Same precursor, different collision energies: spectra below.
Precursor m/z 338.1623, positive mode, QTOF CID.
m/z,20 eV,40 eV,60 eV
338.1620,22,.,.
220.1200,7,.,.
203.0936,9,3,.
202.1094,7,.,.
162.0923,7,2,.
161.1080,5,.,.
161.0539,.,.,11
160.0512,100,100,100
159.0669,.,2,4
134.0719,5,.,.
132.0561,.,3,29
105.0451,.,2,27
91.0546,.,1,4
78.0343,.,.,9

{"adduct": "[M+H]+", "fragments": "160.0512 C8H6N3O+; 132.0561 C7H6N3+", "formula": "C18H19N5O2", "name": "N-[2-({5-methylpyrazolo[1,5-a]pyrimidin-3-yl}formamido)ethyl]-2-phenylacetamide", "smiles": "Cc1ccn2ncc(C(=O)NCCNC(=O)Cc3ccccc3)c2n1"}
